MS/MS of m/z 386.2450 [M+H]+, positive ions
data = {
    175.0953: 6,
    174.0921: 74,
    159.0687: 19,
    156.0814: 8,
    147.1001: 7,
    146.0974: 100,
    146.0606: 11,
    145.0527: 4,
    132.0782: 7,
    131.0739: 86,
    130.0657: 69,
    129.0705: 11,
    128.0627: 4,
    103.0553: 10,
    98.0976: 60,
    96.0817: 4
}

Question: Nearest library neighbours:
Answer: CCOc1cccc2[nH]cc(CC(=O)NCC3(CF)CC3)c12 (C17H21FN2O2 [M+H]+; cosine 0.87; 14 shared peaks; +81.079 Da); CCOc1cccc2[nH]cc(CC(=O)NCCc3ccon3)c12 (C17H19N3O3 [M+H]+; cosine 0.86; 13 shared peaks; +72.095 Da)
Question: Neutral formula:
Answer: C22H31N3O3
Question: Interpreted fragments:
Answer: 174.0921 C11H12NO+, 159.0687 C10H9NO+, 156.0814 C11H10N+, 146.0974 C10H12N+, 146.0606 C9H8NO+, 131.0739 C9H9N+, 130.0657 C9H8N+, 98.0976 C6H12N+
Question: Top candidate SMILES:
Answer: CCOc1cccc2[nH]cc(CC(=O)NC3CCN(CC4CCOC4)CC3)c12
Question: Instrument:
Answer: Bruker timsTOF Pro 2
Question: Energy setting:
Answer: 60 eV
Question: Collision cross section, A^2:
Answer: 193.1
